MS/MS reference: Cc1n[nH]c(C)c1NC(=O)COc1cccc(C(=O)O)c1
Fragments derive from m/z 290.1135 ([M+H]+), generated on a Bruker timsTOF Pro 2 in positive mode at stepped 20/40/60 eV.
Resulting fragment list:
strong (>30%): 138.0667 272.1035 290.1141
medium (5-30%): 110.0721 111.0792 121.0300 124.0871 153.0899
CCS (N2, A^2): 172.2
